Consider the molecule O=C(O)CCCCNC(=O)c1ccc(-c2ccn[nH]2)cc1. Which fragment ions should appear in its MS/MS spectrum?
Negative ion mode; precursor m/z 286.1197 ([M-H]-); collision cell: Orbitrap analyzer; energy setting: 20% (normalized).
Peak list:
- intense (> 30 %): 286.120
- moderate (5–30 %): 242.131,143.062
- faint (≤ 5 %): 186.068,268.110
